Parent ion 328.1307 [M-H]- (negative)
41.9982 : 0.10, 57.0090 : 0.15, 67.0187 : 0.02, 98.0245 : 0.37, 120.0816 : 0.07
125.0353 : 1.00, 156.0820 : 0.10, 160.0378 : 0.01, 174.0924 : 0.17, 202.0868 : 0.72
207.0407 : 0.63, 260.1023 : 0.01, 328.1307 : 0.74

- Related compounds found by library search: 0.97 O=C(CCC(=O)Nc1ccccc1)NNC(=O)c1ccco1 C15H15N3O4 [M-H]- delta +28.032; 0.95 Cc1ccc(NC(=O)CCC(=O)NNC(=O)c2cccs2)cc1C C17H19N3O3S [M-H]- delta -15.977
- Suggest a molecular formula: C17H19N3O4
- Assign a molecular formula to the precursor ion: C17H18N3O4-
- SMILES: Cc1ccc(NC(=O)CCC(=O)NNC(=O)c2ccco2)c(C)c1
- Instrument: Orbitrap ID-X
- CE: merged NCE 20/30/60
